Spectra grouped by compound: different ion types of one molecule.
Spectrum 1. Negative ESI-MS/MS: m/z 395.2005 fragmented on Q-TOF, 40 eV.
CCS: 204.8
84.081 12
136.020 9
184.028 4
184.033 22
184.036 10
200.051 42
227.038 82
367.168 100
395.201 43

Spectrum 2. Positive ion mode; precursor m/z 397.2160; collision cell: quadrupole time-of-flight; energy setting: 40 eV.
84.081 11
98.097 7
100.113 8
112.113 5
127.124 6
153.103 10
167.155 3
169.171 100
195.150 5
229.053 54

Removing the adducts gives 396.2078 from 395.2005 as [M-H]-; 396.2087 from 397.2160 as [M+H]+.
FORMULA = C21H25FN6O
FRAGMENTS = from the [M+H]+ precursor, 229.053 C11H6FN4O+, 169.171 C10H21N2+, 153.103 C8H13N2O+, 100.113 C6H14N+, 84.081 C5H10N+
SMILES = CC1CN(C(=O)Nc2ccn(-c3cccc(F)c3C#N)n2)CCN(C2CCC2)C1
